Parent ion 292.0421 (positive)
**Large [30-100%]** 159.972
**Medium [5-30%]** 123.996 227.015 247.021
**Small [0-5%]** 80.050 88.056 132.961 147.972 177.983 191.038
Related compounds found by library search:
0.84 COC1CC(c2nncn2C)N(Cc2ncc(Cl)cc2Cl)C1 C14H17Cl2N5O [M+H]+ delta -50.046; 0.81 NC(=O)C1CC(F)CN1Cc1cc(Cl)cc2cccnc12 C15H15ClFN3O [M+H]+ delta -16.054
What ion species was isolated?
[M+H]+
Neutral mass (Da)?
291.0341
Which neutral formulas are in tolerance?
C9H13N3O4S2 (+0.3 ppm), C11H12Cl2FN3O (+2.3 ppm), C7H18NO5PS2 (-5.4 ppm); 57 CHNOPSFCl formulas within 10 ppm
Anyone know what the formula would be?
C11H12Cl2FN3O
Formula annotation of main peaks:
247.021 C10H10Cl2FN2+
Losses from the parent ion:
CH3NO (formamide (or NH3 + CO)) to 247.021
Proposed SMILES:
NC(=O)C1CC(F)CN1Cc1ncc(Cl)cc1Cl
Which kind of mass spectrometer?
Bruker timsTOF Pro 2
Which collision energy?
40 eV
CCS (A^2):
159.7
